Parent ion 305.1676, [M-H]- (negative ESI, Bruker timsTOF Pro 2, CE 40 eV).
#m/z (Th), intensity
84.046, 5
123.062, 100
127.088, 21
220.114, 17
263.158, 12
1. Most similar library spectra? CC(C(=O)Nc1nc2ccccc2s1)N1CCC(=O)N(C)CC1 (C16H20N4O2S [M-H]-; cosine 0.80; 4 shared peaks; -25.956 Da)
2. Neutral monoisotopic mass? 306.1744
3. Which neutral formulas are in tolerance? C18H27O2P (0.0 ppm), C17H23FN2O2 (+1.7 ppm), C7H21F3N8O2 (+3.0 ppm), C14H27FN2O2S (-9.3 ppm); 17 CHNOPSFCl formulas within 10 ppm
4. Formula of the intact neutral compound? C17H23FN2O2
5. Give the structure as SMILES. CC(=O)N1CCC(C)(C(=O)NCCc2ccc(F)cc2C)C1
